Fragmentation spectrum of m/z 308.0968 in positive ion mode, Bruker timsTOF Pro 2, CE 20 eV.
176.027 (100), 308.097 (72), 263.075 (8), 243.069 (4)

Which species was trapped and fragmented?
[M+H]+
So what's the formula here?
C15H15ClFN3O
Can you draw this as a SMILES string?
NC(=O)C1CC(F)CN1Cc1ccc(Cl)c2cccnc12
